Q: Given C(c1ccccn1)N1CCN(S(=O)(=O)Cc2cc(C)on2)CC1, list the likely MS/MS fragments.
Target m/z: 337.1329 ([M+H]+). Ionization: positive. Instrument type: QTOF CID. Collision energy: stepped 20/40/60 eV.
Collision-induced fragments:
# Strong (> 30 %)
93.057 [C6H7N+] / 178.135 [C10H16N3+] / 337.133 [C15H21N4O3S+]
# Medium (5–30 %)
85.076 [C4H9N2+] / 92.050 [C6H6N+] / 118.065 [C8H8N+] / 121.076 [C7H9N2+] / 135.092 [C8H11N2+]
CCS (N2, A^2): 175.8
